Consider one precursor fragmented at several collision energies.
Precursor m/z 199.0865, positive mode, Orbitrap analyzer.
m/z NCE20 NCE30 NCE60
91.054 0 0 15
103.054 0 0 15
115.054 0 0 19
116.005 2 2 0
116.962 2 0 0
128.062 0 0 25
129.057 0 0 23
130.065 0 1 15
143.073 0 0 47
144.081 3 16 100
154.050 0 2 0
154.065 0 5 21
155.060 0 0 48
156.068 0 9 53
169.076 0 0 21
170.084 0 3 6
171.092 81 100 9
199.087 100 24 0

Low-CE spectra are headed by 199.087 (C12H11N2O+); high-CE spectra are headed by 144.081 (C10H10N+).
adduct	[M+H-H2O]+
formula	C12H12N2O2
smiles	Cn1nc(C2CC2C(=O)O)c2ccccc21
